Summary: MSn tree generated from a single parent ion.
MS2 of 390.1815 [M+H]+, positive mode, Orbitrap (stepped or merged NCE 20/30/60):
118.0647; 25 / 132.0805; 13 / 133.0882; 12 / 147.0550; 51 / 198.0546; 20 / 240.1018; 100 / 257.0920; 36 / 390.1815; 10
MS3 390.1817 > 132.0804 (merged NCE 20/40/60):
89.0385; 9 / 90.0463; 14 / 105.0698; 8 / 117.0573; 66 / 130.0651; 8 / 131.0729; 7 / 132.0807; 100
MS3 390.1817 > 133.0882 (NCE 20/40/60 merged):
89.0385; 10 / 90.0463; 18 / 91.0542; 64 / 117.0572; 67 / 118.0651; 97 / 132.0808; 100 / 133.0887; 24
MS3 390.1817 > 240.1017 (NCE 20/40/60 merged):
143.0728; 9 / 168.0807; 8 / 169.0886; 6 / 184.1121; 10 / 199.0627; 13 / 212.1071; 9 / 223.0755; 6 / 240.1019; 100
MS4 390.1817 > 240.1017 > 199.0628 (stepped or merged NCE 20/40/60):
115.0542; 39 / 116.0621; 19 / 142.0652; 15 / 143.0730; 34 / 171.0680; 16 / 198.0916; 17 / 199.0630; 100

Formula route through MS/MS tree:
C23H24N3O3+ -(C14H14N2O3)-> C9H10N+
C23H24N3O3+ -(C14H13N2O3)-> C9H11N+
C23H24N3O3+ -(C8H10N2O)-> C15H14NO2+ -(C3H5)-> C12H9NO2+
1. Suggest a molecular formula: C23H23N3O3
2. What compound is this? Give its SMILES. CC(=O)Nc1ccc(NC(=O)c2ccoc2CN2c3ccccc3CC2C)cc1
